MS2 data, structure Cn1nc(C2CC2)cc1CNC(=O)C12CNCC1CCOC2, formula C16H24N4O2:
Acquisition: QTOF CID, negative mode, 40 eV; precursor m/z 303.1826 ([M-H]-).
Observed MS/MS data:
ions = {92.0515: (6, "C6H6N-"), 108.0817: (14, "C7H10N-"), 121.0758: (35, "C7H9N2-"), 122.0611: (43, "C7H8NO-"), 133.0763: (10, "C8H9N2-"), 206.1334: 5, 227.1081: 5, 230.1300: (15, "C13H16N3O-"), 232.1105: (21, "C12H14N3O2-"), 260.1405: (100, "C14H18N3O2-"), 273.1735: (20, "C15H21N4O-"), 303.1849: (13, "C16H23N4O2-")}
Ion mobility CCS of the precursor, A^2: 179.6
